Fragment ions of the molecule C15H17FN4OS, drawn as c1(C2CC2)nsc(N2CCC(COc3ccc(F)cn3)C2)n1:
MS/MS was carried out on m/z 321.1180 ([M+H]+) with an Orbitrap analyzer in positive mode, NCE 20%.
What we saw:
154.0432 <0.03>, 208.0905 <0.20>, 321.1181 <1.00>
